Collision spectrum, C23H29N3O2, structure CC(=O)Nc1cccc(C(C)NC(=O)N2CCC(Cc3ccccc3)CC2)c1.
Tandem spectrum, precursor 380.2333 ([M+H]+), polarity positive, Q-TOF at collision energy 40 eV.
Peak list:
strong (>30%): 176.1438
medium (5-30%): 91.0547 120.0811 162.0921
weak (<5%): 117.0703 219.1496
Collision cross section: 192.5
